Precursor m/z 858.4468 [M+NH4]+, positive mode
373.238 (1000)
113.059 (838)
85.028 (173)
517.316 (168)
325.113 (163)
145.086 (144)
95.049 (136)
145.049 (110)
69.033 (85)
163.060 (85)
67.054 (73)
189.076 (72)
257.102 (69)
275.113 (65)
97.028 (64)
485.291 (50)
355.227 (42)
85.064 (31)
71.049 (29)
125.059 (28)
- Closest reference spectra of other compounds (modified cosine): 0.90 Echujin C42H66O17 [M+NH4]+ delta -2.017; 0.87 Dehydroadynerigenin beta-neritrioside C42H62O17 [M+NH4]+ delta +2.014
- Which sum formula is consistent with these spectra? C42H64O17
- Peak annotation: 517.316 C30H45O7+, 373.238 C23H33O4+, 325.113 C12H21O10+, 145.086 C7H13O3+, 145.049 C6H9O4+, 113.059 C6H9O2+, 95.049 C6H7O+, 85.028 C4H5O2+
- Which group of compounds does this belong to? Organooxygen compounds / Carbohydrates and carbohydrate conjugates
- Which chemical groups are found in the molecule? lactone, ketone, alcohol, methoxy, glycoside
- Elucidated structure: COC1CC(OC2CCC3(C)C(CCC45CCC(C6=CC(=O)OC6)C(C)(CCC43)C5=O)C2)OC(C)C1OC1OC(COC2OC(CO)C(O)C(O)C2O)C(O)C(O)C1O
- Genus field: Nerium
- Instrument: Orbitrap ID-X
- Which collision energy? merged NCE 15/20/60
